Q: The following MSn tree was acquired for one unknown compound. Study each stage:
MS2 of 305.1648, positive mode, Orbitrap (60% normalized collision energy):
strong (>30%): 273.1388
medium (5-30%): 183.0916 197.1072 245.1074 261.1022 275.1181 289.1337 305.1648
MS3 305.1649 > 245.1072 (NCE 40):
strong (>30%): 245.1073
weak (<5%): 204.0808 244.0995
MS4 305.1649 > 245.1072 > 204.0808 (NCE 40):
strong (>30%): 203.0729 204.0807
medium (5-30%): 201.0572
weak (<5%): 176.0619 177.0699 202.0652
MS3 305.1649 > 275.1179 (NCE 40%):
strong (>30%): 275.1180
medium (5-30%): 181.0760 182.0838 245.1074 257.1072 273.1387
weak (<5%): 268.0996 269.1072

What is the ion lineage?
C20H21N2O+ -(C3H8O)-> C17H13N2+ -(C2H3N)-> C15H10N+
C20H21N2O+ -(C2H6)-> C18H15N2O+
Q: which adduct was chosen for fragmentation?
[M+H]+
Candidate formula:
C20H20N2O
In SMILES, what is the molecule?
COc1ccccc1Nc1c2c(nc3ccccc13)CCCC2
